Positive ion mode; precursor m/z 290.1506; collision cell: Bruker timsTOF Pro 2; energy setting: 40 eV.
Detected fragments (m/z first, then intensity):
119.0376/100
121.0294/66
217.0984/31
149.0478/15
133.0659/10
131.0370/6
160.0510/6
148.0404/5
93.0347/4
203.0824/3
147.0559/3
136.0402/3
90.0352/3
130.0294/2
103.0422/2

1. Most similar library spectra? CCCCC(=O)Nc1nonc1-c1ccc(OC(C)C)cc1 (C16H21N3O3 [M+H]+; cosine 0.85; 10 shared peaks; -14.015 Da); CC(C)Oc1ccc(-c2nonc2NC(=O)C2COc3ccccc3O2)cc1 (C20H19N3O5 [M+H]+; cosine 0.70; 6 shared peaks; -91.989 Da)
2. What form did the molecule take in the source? [M+H]+
3. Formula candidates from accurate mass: C15H19N3O3 (+2.4 ppm), C11H23F3NO2P (+5.1 ppm), C10H20ClN7O (+5.3 ppm); 19 CHNOPSFCl formulas within 10 ppm
4. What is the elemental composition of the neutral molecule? C15H19N3O3
5. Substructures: amide; benzene ring
6. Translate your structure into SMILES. c1(-c2ccc(OC(C)C)cc2)nonc1NC(=O)C(C)C
